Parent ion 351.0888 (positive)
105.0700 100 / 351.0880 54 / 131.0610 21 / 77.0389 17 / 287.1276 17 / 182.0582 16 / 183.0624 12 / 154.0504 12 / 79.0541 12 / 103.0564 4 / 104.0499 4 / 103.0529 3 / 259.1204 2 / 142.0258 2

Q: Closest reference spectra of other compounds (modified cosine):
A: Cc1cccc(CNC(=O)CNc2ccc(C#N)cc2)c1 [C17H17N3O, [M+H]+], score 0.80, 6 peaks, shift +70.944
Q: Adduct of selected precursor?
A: [M+Na]+
Q: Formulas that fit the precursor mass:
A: C10H15F3N4O5 (+0.4 ppm), C16H16N4O2S (+0.6 ppm), C13H17FN4O3S (-2.9 ppm); 69 CHNOPSFCl formulas within 10 ppm
Q: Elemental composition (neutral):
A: C16H16N4O2S
Q: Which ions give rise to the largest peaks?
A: 183.0624 C8H8N4Na+, 105.0700 C8H9+, 77.0389 C6H5+
Q: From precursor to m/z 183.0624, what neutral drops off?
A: C8H8O2S
Q: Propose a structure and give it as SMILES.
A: Cc1ccc(CS(=O)(=O)Cc2nnnn2-c2ccccc2)cc1
Q: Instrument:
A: Bruker timsTOF Pro 2
Q: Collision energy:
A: 20/40/60 eV combined
Q: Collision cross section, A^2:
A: 181.6
